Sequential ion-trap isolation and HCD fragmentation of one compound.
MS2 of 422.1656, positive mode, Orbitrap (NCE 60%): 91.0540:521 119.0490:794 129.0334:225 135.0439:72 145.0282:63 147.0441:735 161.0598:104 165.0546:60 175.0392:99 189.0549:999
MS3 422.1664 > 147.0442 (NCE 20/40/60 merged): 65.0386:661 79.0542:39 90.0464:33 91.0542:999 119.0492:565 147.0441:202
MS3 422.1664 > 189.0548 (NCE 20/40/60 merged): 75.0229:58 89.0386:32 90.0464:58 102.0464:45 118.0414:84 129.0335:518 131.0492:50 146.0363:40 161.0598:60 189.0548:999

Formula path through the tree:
C17H28NO11+ -(C8H21NO9)-> C9H7O2+
C17H28NO11+ -(C6H19NO8)-> C11H9O3+
{"adduct": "[M+NH4]+", "formula": "C17H24O11", "class": "Lipids and lipid-like molecules > Prenol lipids > Terpene glycosides", "np_class": "Terpenoids > Monoterpenoids > Iridoids monoterpenoids", "smiles": "COC(=O)C1=COC(OC2OC(CO)C(O)C(O)C2O)C2C(CO)=CCC12O", "name": "Theviridoside", "main_family": "Apocynaceae"}
